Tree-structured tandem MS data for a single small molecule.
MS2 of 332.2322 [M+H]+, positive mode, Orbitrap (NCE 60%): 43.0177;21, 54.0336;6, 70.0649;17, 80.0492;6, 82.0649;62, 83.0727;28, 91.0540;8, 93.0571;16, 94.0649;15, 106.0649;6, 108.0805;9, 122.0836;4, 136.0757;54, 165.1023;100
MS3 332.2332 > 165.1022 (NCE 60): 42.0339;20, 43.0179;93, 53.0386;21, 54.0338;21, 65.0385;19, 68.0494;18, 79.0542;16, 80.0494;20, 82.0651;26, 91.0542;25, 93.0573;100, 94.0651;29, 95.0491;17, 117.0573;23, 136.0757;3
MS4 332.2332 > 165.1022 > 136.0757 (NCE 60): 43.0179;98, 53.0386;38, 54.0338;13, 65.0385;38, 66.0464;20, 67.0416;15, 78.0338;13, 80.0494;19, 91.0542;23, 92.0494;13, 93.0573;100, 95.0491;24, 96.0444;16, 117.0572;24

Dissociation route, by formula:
C19H30N3O2+ -(C10H17NO)-> C9H13N2O+ -(CH3N)-> C8H10NO+
1. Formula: C19H29N3O2
2. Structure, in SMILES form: Cc1cc(C2CCCN2CC(=O)N2CCCC3CCCCC32)no1
